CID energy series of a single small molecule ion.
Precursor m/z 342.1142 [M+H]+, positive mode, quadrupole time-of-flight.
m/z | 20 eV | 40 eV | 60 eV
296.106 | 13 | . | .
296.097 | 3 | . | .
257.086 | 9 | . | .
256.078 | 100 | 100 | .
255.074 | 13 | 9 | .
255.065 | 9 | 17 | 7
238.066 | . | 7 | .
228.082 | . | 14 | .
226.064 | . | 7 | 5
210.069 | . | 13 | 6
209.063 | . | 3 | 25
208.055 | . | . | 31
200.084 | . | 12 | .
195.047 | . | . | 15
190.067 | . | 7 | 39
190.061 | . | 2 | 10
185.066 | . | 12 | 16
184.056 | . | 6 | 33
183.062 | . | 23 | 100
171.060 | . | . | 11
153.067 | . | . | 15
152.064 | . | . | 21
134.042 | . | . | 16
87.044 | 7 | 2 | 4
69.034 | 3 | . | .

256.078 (C15H11FNO2+) rules the low-energy spectrum, and 183.062 (C13H8F+) rules the high-energy one.
Fragments	296.106 C18H15FNO2+; 256.078 C15H11FNO2+; 228.082 C14H11FNO+; 210.069 C14H9FN+; 208.055 C14H7FN+; 190.061 C11H10O3+; 184.056 C12H7FN+; 183.062 C13H8F+
Formula	C19H16FNO4
Smiles	CC(C)(Oc1cc2c(cc1-c1cc(F)cc(C#N)c1)CCO2)C(=O)O
